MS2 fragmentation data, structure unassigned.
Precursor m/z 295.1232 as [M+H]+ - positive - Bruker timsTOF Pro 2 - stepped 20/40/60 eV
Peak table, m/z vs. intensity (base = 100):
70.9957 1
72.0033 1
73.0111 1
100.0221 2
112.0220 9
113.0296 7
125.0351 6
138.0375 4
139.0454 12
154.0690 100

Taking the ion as [M+H]+, the neutral mass is 295.1232 - 1.0073 = 294.1159 Da.
Q: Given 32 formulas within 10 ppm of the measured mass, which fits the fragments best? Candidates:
C10H19FN4O3S -0.9 ppm, 99%
C11H23N2O3PS -2.6 ppm, 99%
C13H18N4O2S +3.0 ppm, 99%
Parsimony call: C13H18N4O2S (+3.0 ppm, RDBE 7) beats C10H19FN4O3S, which covers the fragments equally but needs more heteroatom kinds.
Annotated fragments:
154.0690 C8H12NS+, loss of C5H7N3O2
139.0454 C7H9NS+, loss of C6H10N3O2
138.0375 C7H8NS+, loss of C6H11N3O2
125.0351 C5H5N2O2+, loss of C8H14N2S
For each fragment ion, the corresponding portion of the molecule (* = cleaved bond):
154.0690 *C(C)(CC)c1nc(C)cs1
125.0351 *C(=O)Nc1cc(C)on1
Verdict: c1(C)csc(C(C)(CC)NC(=O)Nc2cc(C)on2)n1 (formula C13H18N4O2S).
